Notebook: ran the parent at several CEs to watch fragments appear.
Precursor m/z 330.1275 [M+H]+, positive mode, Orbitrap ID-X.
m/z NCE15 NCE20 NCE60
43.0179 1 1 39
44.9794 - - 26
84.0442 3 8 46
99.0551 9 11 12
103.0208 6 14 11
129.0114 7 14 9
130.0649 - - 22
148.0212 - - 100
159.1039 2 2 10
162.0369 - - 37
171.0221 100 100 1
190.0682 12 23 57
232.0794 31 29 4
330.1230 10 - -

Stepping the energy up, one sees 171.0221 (C6H7N2O2S+) lose its lead to 148.0212 (C8H6NS+).
{"fragments": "232.0794 C13H14NOS+, 190.0682 C11H12NS+, 171.0221 C6H7N2O2S+, 162.0369 C9H8NS+, 159.1039 C11H13N+, 148.0212 C8H6NS+, 130.0649 C9H8N+, 129.0114 C4H5N2OS+", "formula": "C17H19N3O2S", "smiles": "CCCn1cc(SCC(=O)Nc2cc(C)on2)c2ccccc21"}
